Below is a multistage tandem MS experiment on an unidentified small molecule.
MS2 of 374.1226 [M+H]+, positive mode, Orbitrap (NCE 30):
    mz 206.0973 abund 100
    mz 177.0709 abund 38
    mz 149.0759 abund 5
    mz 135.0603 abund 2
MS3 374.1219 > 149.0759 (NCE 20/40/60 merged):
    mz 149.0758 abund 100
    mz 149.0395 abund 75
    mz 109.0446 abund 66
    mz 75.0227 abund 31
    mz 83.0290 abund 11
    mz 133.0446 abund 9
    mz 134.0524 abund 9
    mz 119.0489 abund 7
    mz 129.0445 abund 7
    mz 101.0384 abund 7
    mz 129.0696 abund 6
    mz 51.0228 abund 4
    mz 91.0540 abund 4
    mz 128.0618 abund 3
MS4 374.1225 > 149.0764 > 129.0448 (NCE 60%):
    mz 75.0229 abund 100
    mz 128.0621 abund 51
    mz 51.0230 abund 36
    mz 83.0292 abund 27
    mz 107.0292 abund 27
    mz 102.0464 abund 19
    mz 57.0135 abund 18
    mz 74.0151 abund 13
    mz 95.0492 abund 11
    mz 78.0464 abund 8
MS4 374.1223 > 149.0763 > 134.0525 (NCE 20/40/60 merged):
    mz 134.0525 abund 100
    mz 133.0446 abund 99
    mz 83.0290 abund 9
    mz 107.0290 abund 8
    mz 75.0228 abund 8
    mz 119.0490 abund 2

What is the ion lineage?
C20H21FNO3S+ -(C10H11NO3S)-> C10H10F+ -(CH3)-> C9H7F+
1. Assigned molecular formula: C20H20FNO3S
2. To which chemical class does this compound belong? Organoheterocyclic compounds / Thienopyridines
3. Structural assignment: C1CC1C(=O)C(c1ccccc1F)N1CCc2sc(OC(C)=O)cc2C1
4. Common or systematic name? Prasugrel
